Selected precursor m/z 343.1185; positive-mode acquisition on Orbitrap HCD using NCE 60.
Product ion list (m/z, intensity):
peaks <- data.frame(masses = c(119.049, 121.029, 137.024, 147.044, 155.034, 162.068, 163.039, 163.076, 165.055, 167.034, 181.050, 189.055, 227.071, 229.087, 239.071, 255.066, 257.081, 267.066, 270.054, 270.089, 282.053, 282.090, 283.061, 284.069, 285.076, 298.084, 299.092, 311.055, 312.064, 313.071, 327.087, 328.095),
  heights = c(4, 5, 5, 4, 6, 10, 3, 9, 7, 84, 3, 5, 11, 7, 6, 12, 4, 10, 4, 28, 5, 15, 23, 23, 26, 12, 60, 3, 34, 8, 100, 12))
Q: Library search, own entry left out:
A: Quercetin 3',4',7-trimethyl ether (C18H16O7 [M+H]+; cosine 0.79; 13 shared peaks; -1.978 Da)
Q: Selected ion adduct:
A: [M+H]+
Q: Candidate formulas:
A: C19H18O6 (+2.6 ppm), C13H11FN10O (+3.2 ppm), C9H16F2N6O6 (+3.8 ppm), C15H22F4S2 (+3.9 ppm); 41 CHNOPSFCl formulas within 5 ppm
Q: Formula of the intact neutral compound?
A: C19H18O6
Q: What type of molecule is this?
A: Flavonoids / O-methylated flavonoids
Q: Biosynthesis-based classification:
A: Shikimates and Phenylpropanoids; Flavonoids
Q: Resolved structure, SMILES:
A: COc1cc(OC)c2c(=O)cc(-c3ccc(OC)c(OC)c3)oc2c1
Q: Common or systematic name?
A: 5,7,3',4'-Tetramethoxyflavone
Q: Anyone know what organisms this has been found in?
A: Kaempferia parviflora, Boesenbergia rotunda, Piper porphyrophyllum, among others
